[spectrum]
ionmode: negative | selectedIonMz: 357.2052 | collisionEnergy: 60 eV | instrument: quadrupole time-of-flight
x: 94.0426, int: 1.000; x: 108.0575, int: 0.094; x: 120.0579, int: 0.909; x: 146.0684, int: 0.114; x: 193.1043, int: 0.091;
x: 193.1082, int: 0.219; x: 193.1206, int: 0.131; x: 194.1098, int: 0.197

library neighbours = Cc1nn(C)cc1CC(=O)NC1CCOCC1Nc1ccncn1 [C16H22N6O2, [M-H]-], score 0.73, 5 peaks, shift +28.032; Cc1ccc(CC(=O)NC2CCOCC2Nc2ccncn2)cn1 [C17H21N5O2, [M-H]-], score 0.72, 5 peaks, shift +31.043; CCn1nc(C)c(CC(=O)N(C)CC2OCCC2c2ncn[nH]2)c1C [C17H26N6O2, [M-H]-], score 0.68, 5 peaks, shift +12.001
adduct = [M-H]-
neutral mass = 358.2117
formula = C18H26N6O2
rdbe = 9
smiles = c1(C)nn(C)c(C)c1CCC(=O)NC1CCOCC1Nc1ccncn1
